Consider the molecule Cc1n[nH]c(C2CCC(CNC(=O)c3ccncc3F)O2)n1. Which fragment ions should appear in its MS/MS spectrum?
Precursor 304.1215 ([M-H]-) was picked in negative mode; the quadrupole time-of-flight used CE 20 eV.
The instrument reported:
peak_mz: 304.1213,286.1102,284.1148,207.0886,181.0416,161.0354,122.0721,96.0258
I(rel): 100,4,27,41,9,13,13,3
ion: C14H15FN5O2-,C14H13FN5O-,C14H14N5O2-,C9H11N4O2-,C8H6FN2O2-,C8H5N2O2-,C6H8N3-,C5H3FN-
Collision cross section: 177.6
